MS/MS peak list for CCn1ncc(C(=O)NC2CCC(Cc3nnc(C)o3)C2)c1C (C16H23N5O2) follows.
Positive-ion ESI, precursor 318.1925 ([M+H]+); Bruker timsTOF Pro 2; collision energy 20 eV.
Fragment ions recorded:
strong (>30%): 137.0715
medium (5-30%): 111.0923 208.1084 318.1924
weak (<5%): 109.0401 165.1028
